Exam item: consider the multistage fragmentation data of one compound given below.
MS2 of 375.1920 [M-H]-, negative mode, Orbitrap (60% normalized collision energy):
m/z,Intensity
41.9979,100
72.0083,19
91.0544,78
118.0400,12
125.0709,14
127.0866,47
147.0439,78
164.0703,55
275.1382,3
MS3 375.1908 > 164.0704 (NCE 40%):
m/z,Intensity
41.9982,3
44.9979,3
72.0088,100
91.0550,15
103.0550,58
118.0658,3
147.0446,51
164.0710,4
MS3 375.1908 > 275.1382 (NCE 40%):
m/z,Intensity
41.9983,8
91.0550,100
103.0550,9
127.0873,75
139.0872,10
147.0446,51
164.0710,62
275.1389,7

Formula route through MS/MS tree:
C20H27N2O5- -(C5H8O2)-> C15H19N2O3-
Q: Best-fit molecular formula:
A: C20H28N2O5
Q: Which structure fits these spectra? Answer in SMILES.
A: CC(C)(C)OC(=O)N1CCC(C(=O)NC(Cc2ccccc2)C(=O)O)CC1
